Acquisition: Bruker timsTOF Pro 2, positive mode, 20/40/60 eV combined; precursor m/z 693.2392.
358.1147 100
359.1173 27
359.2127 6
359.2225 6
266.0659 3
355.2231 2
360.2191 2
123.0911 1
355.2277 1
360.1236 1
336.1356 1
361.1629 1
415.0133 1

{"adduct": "[2M+Na]+", "formula": "C17H16F3N3O", "rdbe": "10", "smiles": "O=C1NCCN(Cc2ccccn2)C1c1ccccc1C(F)(F)F"}
